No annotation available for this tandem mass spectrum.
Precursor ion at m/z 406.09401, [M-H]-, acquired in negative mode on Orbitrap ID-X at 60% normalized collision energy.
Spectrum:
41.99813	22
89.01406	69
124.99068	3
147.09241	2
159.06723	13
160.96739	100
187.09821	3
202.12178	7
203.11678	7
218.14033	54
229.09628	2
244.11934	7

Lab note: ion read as [M-H]-, so M = 406.09401 + 1.0073 = 407.1013 Da.
Tolerance 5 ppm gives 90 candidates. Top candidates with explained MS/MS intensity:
C15H23ClN3O6P 0.0 ppm, 70%
C14H15FN9O3P -1.6 ppm, 81%
C13H19FN5O7P +1.7 ppm, 100%
C10H24Cl2N7O4P +2.1 ppm, 69%
C17H19Cl2N7O -3.8 ppm, 100%
Parsimony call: C17H19Cl2N7O (-3.8 ppm, RDBE 11) beats C13H19FN5O7P, which covers the fragments equally but needs more heteroatom kinds.
Formulas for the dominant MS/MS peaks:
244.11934 C12H14N5O-, loss of C5H4Cl2N2
218.14033 C11H16N5-, loss of C6H2Cl2N2O
203.11678 C10H13N5-, loss of C7H5Cl2N2O
160.96739 C5H3Cl2N2-, loss of C12H15N5O
159.06723 C8H7N4-, loss of C9H11Cl2N3O
89.01406 C5HN2-, loss of C12H17Cl2N5O
41.99813 CNO-, loss of C16H18Cl2N6; cyanate
Likely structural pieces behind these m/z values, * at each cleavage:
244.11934 *C(=O)NNc1cc(C(C)C)c2c(C)nn(C)c2n1
218.14033 *NNc1cc(C(C)C)c2c(C)nn(C)c2n1
160.96739 *Nc1cc(Cl)nc(Cl)c1
159.06723 *Nc1cc(*)c2c(C)nn(C)c2n1
Class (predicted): Organoheterocyclic compounds > Pyrazolopyridines
Record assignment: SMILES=Cc1nn(C)c2nc(NNC(=O)Nc3cc(Cl)nc(Cl)c3)cc(C(C)C)c12; formula=C17H19Cl2N7O
